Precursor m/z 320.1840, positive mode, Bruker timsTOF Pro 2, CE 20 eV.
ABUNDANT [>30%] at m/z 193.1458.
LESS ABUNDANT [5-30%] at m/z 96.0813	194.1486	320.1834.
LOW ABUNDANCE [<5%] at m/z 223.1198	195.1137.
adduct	[M+H]+
candidate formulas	C14H21N7O2 (+3.3 ppm), C16H27F2NOS (-4.4 ppm), C14H29N3OS2 (+4.8 ppm), C11H25ClF3N5 (+5.2 ppm), C15H26FNO5 (-8.7 ppm); 22 CHNOPSFCl formulas within 10 ppm
formula	C14H21N7O2
groups	ester, methoxy, tertiary amine, piperidine
smiles	CCn1ncnc1CN1CCCC(n2cc(C(=O)OC)nn2)C1
name	methyl 1-{1-[(1-ethyl-1H-1,2,4-triazol-5-yl)methyl]piperidin-3-yl}-1H-1,2,3-triazole-4-carboxylate
